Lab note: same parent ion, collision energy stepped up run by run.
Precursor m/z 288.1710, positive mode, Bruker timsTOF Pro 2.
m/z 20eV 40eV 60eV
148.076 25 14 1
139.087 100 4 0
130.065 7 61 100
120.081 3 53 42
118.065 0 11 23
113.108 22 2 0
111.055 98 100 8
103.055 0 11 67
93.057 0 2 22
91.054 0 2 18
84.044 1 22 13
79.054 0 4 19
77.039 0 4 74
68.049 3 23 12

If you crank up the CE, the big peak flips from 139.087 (C7H11N2O+) to 130.065 (C9H8N+).
Adduct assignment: [M+H]+
Composition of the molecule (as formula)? C16H21N3O2
Identify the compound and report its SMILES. CCc1ccccc1NC(=O)C(=O)N(CC)CC(C)C#N
Name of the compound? N-(2-cyano-2-methylethyl)-N-ethyl-N'-(2-ethylphenyl)ethanediamide
